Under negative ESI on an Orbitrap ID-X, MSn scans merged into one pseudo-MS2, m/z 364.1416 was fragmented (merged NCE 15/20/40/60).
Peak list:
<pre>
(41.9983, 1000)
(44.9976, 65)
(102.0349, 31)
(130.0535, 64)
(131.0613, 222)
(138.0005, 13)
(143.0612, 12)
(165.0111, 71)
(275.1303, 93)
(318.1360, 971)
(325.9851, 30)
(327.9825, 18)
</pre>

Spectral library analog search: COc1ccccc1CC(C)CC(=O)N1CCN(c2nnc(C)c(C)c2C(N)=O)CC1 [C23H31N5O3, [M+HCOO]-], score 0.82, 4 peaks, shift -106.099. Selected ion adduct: [M+HCOO]-. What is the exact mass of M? 319.1433. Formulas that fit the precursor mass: C18H17N5O (+0.3 ppm), C8H23F2N7S2 (+3.0 ppm), C8H23FN5O5P (+4.1 ppm); 18 CHNOPSFCl formulas within 5 ppm. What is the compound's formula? C18H17N5O. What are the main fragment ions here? 318.1360 C18H16N5O-; 275.1303 C17H15N4-; 131.0613 C8H7N2-; 130.0535 C8H6N2-; 102.0349 C7H4N-; 41.9983 CNO-. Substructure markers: 41.9983 = cyanate. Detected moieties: amide; benzene ring; imidazole. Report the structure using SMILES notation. Cc1nc2ccccc2n1Cc1nc2ccccc2n1CC(N)=O.
